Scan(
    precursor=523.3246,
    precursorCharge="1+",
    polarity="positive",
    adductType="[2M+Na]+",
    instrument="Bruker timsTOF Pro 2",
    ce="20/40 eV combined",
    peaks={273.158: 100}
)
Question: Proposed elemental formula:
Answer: C14H22N2O2
Question: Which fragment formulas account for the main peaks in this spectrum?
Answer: 273.158 C14H22N2NaO2+
